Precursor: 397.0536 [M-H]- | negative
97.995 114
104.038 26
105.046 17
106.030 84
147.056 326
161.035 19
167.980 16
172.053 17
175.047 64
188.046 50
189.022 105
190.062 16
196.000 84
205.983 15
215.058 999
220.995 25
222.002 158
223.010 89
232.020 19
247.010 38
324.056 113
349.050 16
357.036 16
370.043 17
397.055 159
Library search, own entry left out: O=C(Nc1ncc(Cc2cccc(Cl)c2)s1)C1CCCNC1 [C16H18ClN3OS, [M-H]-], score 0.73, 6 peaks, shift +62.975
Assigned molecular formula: C19H15ClN4O2S
Label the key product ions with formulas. 223.010 C10H8ClN2S-, 147.056 C8H7N2O-, 97.995 C3H2N2S-
Which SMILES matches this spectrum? c1(NC(=O)c2cc(C)nc3onc(C)c23)ncc(Cc2cccc(Cl)c2)s1
Can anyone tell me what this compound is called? N-{5-[(3-chlorophenyl)methyl]-1,3-thiazol-2-yl}-3,6-dimethyl-[1,2]oxazolo[5,4-b]pyridine-4-carboxamide
Instrument: Bruker timsTOF Pro 2
Energy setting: 40 eV
Collision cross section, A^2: 199.9
